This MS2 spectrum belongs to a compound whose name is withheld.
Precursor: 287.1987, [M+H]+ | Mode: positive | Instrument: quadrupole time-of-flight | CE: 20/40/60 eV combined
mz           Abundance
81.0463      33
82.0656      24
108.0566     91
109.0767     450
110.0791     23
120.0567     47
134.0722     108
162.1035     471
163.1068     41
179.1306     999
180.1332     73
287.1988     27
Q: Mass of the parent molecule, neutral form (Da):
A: 286.1906
Q: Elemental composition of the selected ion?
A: C15H23N6+
Q: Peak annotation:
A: 179.1306 C9H15N4+, 162.1035 C9H12N3+, 134.0722 C7H8N3+, 109.0767 C6H9N2+, 108.0566 C5H6N3+
Q: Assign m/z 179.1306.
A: C9H15N4+
Q: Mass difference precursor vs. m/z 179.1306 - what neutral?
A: C6H8N2
Q: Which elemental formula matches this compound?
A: C15H22N6
Q: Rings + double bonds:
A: 8
Q: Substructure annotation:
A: secondary amine, aniline nitrogen, piperidine, pyrazole
Q: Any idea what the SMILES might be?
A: CC(NC1CCCN(c2cccnn2)C1)c1ccnn1C
